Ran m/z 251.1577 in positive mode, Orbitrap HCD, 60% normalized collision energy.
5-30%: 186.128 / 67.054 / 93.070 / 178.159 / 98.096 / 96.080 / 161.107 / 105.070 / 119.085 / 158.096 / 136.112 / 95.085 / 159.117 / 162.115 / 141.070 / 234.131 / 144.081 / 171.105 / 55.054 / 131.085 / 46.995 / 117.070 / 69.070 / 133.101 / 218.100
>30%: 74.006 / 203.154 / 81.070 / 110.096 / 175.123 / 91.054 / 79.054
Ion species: [M+H]+. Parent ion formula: C14H23N2S+. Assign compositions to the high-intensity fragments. 203.154 C13H19N2+, 81.070 C6H9+, 74.006 C2H4NS+. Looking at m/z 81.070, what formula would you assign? C6H9+. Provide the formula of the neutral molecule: C14H22N2S. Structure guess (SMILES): CSC1=NC2(CCCCC2)C2=C(CCCC2)N1.
